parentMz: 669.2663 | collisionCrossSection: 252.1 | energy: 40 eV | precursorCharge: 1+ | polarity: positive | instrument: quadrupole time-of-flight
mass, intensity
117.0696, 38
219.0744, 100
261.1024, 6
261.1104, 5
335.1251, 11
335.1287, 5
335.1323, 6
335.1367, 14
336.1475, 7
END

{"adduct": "[2M+H]+", "neutral_mass": "334.1293", "precursor_ion": "C36H35F6N4O2+", "formula": "C18H17F3N2O", "rdbe": "10", "groups": "urea, benzene ring, trifluoromethyl", "smiles": "O=C(NCc1ccc(C(F)(F)F)cc1)NC1CCc2ccccc21", "name": "3-(2,3-dihydro-1H-inden-1-yl)-1-{[4-(trifluoromethyl)phenyl]methyl}urea"}
